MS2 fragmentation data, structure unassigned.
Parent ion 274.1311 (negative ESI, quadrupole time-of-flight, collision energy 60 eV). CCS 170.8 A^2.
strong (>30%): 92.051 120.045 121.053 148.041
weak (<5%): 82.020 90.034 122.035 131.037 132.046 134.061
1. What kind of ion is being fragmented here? [M-H]-
2. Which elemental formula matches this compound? C13H17N5O2
3. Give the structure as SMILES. CCCOc1ccc(NC(=O)Cn2cnnn2)c(C)c1
